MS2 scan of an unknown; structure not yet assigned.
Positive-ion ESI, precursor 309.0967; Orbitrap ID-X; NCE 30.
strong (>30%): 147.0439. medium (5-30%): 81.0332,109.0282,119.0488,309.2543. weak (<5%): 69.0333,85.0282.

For [M+H-H2O]+ the neutral molecule weighs 309.0967 + 17.0033 = 326.1000.
Against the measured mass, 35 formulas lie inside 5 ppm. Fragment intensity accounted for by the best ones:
C15H18O8 -0.5 ppm, 100%
C11H14F4N4O3 -0.7 ppm, 100%
C10H15N8O3P -1.5 ppm, 100%
C16H22O3S2 -3.2 ppm, 100%
C16H14N4O4 -4.7 ppm, 100%
Coverage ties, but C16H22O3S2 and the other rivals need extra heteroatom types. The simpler C15H18O8 is right (-0.5 ppm; RDBE 7).
How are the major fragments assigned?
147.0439 C9H7O2+, loss of an anhydrohexose (C6H10O5)
119.0488 C8H7O+, loss of C7H10O6
109.0282 C6H5O2+, loss of C9H12O5
81.0332 C5H5O+, loss of C10H12O6
69.0333 C4H5O+, loss of C11H12O6
Substructure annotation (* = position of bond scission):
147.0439 *C(=O)C=Cc1ccccc1O
119.0488 *C=Cc1ccccc1O
ID: O(C(=O)C=Cc1ccccc1O)C1OC(CO)C(O)C(O)C1O  FORMULA: C15H18O8
Assigned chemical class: Hydroxycinnamic acids and derivatives
